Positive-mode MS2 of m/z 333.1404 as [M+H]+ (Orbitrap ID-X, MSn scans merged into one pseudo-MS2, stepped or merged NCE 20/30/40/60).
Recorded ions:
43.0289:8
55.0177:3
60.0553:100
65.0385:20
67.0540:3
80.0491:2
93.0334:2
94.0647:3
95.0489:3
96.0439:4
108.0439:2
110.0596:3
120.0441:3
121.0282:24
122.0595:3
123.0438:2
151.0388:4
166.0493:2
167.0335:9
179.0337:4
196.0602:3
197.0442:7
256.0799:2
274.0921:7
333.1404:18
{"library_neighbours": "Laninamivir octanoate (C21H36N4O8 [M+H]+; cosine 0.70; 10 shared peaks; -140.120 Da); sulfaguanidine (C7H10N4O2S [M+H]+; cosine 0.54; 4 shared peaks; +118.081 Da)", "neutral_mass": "332.1332", "candidate_formulas": "C12H20N4O7 (-0.2 ppm), C21H17FN2O (+1.9 ppm), C13H21F5N2S (-4.3 ppm), C10H26Cl2N6S (+4.4 ppm); 33 CHNOPSFCl formulas within 5 ppm", "formula": "C12H20N4O7", "fragments": "274.0921 C11H16NO7+; 197.0442 C9H9O5+; 179.0337 C9H7O4+; 167.0335 C8H7O4+; 96.0439 C5H6NO+; 60.0553 CH6N3+; 43.0289 CH3N2+", "class": "Carboxylic acids and derivatives / Carboxylic acid derivatives", "name": "Zanamivir", "smiles": "CC(=O)NC1C(N=C(N)N)C=C(C(=O)O)OC1C(O)C(O)CO"}
